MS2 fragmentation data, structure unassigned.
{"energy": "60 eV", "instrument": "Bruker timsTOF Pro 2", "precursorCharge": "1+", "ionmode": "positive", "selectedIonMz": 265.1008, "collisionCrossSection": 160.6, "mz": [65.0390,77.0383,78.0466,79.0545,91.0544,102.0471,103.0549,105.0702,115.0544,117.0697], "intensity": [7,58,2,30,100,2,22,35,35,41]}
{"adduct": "[M+H]+", "neutral_mass": "264.0932", "formula": "C13H16N2O2S", "rdbe": "7", "smiles": "c1cc(C(C)(C)C)ccc1S(=O)(=O)n1cccn1"}
